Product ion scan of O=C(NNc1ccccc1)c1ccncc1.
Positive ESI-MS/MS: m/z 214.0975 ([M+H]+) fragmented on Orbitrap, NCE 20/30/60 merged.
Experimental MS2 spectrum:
79.041   100
80.049   8
93.057   29
105.045   31
110.060   9
121.039   60
123.055   13
214.098   86
